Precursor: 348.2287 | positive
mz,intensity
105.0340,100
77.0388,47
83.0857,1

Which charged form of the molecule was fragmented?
[M+H]+
exact_mass_neutral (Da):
347.2209
Which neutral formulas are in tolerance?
C19H29N3O3 (+1.5 ppm), C9H27F2N9O3 (+2.7 ppm), C18H34ClNO3 (-3.7 ppm); 19 CHNOPSFCl formulas within 10 ppm
MolecularFormula:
C19H29N3O3
Annotated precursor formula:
C19H30N3O3+
Unsaturation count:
7
Predicted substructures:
amide, alcohol, urea, benzene ring, piperidine
Output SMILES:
CC(C)C(C)(CO)NC(=O)NC1CCN(C(=O)c2ccccc2)CC1
Instrument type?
Bruker timsTOF Pro 2
CE:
60 eV
Collision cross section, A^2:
184.4
